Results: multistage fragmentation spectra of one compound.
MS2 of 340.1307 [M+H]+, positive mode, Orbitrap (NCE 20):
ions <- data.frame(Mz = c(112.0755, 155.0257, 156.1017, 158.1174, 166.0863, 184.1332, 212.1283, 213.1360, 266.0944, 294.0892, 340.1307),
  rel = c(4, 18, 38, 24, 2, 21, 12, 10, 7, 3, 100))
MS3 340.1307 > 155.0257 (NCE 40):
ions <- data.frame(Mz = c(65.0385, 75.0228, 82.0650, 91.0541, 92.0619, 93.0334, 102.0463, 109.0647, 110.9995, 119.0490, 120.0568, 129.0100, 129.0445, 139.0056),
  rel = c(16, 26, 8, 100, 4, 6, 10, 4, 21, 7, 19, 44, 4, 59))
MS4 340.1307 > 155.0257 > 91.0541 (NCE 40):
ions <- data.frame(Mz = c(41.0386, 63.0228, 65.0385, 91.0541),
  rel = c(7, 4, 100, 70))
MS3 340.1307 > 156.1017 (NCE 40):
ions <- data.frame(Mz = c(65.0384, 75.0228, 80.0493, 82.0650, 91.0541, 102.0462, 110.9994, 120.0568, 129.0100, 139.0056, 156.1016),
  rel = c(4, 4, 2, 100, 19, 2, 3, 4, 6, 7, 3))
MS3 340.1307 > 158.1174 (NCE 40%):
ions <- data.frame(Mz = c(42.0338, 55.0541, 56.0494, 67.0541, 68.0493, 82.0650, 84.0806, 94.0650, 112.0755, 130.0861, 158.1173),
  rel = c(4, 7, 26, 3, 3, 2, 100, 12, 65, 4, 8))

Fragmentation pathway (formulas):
C17H23ClNO4+ -(C9H15NO3)-> C8H8ClO+ -(CHClO)-> C7H7+
C17H23ClNO4+ -(C9H9ClO2)-> C8H14NO2+
C17H23ClNO4+ -(C9H7ClO2)-> C8H16NO2+
From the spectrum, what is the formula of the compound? C17H22ClNO4. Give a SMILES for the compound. CCOC(=O)C1CCN(C(=O)C(C)Oc2cccc(Cl)c2)CC1.
